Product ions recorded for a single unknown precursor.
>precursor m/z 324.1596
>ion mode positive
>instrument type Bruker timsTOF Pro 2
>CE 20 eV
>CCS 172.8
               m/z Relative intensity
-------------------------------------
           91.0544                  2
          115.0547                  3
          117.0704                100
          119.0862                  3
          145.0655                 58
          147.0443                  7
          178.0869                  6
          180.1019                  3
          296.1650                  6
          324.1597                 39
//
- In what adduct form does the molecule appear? [M+H]+
- What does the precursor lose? CO (carbon monoxide) to 296.1650
- Write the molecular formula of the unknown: C20H21NO3
- Tentative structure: C(C1COc2ccccc2O1)N(C)C(=O)C1(c2ccccc2)CC1
